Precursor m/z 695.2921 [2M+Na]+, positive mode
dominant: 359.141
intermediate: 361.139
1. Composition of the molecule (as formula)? C17H24N2O3S
2. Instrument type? Bruker timsTOF Pro 2
3. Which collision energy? 20 eV
4. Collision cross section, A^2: 269.7
